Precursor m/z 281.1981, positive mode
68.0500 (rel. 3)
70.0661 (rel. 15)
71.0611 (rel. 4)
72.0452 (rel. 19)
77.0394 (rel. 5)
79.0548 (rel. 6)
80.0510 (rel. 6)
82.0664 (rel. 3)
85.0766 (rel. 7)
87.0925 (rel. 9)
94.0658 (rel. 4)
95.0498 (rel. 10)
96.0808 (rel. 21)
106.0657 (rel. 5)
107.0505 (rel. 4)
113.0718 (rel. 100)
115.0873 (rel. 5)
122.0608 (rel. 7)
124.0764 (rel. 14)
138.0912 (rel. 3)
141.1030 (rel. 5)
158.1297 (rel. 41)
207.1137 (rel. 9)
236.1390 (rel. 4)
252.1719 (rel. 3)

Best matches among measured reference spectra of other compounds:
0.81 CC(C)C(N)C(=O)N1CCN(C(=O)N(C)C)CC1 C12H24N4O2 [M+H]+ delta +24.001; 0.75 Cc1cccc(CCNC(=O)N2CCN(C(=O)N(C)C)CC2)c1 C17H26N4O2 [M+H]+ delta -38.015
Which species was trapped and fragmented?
[M+H]+
From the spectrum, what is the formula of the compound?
C14H24N4O2
Which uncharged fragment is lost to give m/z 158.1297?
C7H9NO
Which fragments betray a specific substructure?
70.0661 = pyrrolinium (proline/pyrrolidine immonium)
Detected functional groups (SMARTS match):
amide; secondary amine; urea; piperazine; pyrrolidine
Assigned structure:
CN(C)C(=O)N1CCN(C(=O)C2CC23CCNC3)CC1
Which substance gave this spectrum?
4-{5-azaspiro[2.4]heptane-1-carbonyl}-N,N-dimethylpiperazine-1-carboxamide
Instrument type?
Bruker timsTOF Pro 2
CE:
40 eV
Collision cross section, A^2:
161.3
